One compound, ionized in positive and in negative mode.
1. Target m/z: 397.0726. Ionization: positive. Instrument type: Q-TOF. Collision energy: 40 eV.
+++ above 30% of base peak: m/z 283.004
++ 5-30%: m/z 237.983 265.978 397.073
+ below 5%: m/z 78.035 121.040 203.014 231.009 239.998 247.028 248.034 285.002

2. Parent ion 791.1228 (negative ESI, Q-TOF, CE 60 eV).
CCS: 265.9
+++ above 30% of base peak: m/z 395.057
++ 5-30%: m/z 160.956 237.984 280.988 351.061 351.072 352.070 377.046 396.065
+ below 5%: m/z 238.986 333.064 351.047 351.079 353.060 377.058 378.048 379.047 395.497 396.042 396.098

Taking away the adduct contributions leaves 396.0653 from 397.0726 as [M+H]+, 396.0650 from 791.1228 as [2M-H]-.
{"formula": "C18H18Cl2N2O4", "fragments": "from the [2M-H]- precursor, 395.057 C18H17Cl2N2O4-; 377.046 C18H15Cl2N2O3-; 237.984 C11H6Cl2NO-; 160.956 C6H3Cl2O-", "smiles": "CC(C)(CCC(=O)O)NC(=O)c1ccc(Oc2cccc(Cl)c2Cl)nc1"}
